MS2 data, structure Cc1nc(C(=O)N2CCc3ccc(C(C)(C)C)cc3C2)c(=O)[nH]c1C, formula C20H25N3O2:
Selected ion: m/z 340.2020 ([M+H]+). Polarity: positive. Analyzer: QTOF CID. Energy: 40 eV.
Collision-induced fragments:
mz,intensity
82.030,6
95.061,13
96.046,2
117.071,3
123.056,100
125.072,9
134.097,26
141.066,4
151.051,43
161.133,8
173.127,6
188.144,70
190.160,64
340.202,2
CCS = 191.1
